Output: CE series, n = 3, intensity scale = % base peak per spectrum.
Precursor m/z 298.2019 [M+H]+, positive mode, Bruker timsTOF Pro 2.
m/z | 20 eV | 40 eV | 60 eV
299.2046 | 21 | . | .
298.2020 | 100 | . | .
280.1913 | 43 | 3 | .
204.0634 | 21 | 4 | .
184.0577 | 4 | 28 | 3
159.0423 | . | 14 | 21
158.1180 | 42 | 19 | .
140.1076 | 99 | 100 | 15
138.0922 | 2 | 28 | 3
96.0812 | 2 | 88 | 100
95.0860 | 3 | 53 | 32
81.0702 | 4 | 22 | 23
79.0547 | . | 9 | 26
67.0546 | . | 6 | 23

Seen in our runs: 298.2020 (C16H28NO4+) tops the low-energy scan, 96.0812 (C6H10N+) tops the high-energy scan.
- Main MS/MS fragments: 280.1913 C16H26NO3+, 158.1180 C8H16NO2+, 140.1076 C8H14NO+, 138.0922 C8H12NO+, 96.0812 C6H10N+, 95.0860 C7H11+, 81.0702 C6H9+, 79.0547 C6H7+
- Empirical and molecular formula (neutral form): C16H27NO4
- Structure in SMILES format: O=C(O)CCC1CCCN(C(=O)C(O)C2CCCCC2)C1
